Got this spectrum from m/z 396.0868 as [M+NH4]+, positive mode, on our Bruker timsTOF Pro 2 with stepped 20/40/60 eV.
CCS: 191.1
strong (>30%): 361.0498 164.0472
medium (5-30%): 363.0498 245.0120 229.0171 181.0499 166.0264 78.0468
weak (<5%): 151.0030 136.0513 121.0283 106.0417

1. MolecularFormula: C16H14N2O7S
2. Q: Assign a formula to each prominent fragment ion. 361.0498 C16H13N2O6S+; 229.0171 C9H9O5S+; 181.0499 C9H9O4+
3. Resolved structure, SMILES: COc1cc(S(=O)(=O)Nc2cc(C#N)ccc2O)cc(C(=O)O)c1OC
